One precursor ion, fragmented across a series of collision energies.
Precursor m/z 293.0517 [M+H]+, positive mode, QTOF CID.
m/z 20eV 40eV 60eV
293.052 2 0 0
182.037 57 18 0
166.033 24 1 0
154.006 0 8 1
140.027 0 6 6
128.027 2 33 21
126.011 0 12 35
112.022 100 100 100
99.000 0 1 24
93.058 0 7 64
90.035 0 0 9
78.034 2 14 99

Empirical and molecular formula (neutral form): C14H13ClN2OS. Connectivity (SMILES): O=C(CCSc1ccccn1)Nc1ccccc1Cl. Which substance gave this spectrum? N-(2-chlorophenyl)-3-(pyridin-2-ylsulfanyl)propanamide.
